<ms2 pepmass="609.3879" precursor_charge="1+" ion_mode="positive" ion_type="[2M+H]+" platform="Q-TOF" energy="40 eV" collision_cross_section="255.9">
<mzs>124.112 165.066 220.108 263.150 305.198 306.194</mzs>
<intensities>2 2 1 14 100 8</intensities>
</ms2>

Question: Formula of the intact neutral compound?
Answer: C16H24N4O2
Question: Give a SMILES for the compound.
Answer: CC(C)Oc1cnc(C(=O)N2CCC3(CCN(C)C3)C2)cn1
